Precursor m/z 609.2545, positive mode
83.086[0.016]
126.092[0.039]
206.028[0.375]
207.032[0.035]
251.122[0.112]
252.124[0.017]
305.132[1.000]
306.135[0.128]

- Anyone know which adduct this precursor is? [2M+H]+
- Neutral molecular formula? C16H20N2O2S
- Which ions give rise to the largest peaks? 251.122 C13H19N2OS+, 206.028 C10H8NO2S+, 126.092 C7H12NO+
- Structure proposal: O=C1CCSc2ccc(C(=O)N3CCCCCC3)cc2N1
- Library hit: 7-(azepane-1-carbonyl)-2,3,4,5-tetrahydro-1,5-benzothiazepin-4-one
- MS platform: Bruker timsTOF Pro 2
- CE: 60 eV
- CCS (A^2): 239.2
